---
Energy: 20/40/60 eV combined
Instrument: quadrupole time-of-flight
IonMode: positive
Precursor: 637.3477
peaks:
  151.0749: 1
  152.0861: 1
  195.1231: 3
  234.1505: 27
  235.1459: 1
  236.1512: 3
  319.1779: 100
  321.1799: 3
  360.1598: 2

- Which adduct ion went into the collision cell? [2M+H]+
- Identify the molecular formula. C16H22N4O3
- What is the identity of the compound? 5-{1-[2-(4-methoxyphenoxy)ethyl]piperidin-2-yl}-2,3-dihydro-1H-1,2,4-triazol-3-one
- Translate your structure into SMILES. COc1ccc(OCCN2CCCCC2c2nc(=O)[nH][nH]2)cc1
